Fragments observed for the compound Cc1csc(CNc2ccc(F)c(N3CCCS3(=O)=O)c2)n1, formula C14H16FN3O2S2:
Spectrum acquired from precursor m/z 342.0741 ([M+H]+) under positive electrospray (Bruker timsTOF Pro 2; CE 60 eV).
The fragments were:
High [30-100%]	72.0032 100.0225 112.0223
Mid [5-30%]	68.0499 70.9955 85.0111 131.0613 151.0675
Ion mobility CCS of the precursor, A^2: 166.3
